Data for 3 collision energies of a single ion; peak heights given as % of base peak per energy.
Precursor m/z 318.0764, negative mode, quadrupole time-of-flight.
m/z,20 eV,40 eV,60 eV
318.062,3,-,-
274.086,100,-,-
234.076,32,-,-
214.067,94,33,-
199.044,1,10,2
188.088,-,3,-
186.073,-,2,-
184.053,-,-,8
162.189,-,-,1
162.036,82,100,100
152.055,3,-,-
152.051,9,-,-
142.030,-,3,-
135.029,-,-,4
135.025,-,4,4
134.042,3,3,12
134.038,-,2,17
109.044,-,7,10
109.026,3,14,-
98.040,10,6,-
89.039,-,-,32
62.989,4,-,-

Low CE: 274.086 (C13H12F4NO-) most intense. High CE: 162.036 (C9H5FNO-) most intense.
Adduct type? [M-H]-
What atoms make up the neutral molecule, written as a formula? C14H13F4NO3
Translate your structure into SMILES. Cc1c(F)cccc1C(=O)N1CCC(C(=O)O)(C(F)(F)F)C1
Which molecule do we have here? 1-(3-fluoro-2-methylbenzoyl)-3-(trifluoromethyl)pyrrolidine-3-carboxylic acid
